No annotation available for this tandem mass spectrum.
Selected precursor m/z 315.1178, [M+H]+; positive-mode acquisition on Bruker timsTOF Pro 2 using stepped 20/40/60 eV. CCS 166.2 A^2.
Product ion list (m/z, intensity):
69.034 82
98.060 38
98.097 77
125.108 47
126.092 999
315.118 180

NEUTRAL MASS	314.1100
FORMULA	C14H19FN2O3S
SMILES	Cc1ccc(S(=O)(=O)NC(C)CN2CCCC2=O)c(F)c1
